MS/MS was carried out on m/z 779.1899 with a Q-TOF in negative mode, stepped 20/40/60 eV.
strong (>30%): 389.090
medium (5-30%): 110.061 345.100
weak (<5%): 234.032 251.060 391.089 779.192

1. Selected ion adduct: [2M-H]-
2. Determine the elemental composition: C19H19ClN2O5
3. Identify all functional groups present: carboxylic acid; amide; lactam; benzene ring; furan; aryl chloride
4. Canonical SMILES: Cc1oc(CNC(=O)C2CC(=O)N(C)C2c2cccc(Cl)c2)cc1C(=O)O
5. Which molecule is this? 5-({[2-(3-chlorophenyl)-1-methyl-5-oxopyrrolidin-3-yl]formamido}methyl)-2-methylfuran-3-carboxylic acid
